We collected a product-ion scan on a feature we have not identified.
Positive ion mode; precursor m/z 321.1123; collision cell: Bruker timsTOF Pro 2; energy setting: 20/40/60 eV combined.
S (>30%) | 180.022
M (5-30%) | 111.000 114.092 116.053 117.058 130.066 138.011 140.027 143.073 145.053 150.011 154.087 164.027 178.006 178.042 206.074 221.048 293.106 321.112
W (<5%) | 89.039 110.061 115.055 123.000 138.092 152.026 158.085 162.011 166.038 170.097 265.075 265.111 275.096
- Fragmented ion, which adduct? [M+H]+
- What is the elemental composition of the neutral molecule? C15H17ClN4O2
- Substructures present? amide; benzene ring; aryl chloride
- Identify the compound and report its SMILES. CC1CCOCCN1C(=O)c1cn(-c2cccc(Cl)c2)nn1
- What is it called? 4-[1-(3-chlorophenyl)-1H-1,2,3-triazole-4-carbonyl]-5-methyl-1,4-oxazepane
